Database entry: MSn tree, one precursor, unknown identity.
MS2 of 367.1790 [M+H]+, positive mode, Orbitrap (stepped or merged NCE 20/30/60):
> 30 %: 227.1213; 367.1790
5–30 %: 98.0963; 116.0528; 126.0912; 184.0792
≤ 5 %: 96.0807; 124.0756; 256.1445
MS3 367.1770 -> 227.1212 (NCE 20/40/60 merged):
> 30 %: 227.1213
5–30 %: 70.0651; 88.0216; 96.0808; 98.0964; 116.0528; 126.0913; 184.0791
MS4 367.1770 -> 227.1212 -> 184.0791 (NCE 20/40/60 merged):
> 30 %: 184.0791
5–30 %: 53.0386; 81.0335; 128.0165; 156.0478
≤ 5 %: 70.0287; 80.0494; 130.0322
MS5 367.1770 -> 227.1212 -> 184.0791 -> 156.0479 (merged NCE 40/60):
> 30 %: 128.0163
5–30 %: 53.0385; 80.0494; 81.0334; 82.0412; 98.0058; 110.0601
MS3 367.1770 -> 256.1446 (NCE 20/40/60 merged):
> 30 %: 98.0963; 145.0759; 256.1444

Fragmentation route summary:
C17H27N4O3S+ -(C6H8N2O2)-> C11H19N2OS+ -(C2H5N)-> C9H14NOS+ -(C2H4)-> C7H10NOS+
Q: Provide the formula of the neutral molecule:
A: C17H26N4O3S
Q: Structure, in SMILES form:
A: O=C(C1CCCN(Cc2nnc(C3CCOC3)o2)C1)N1CCSCC1
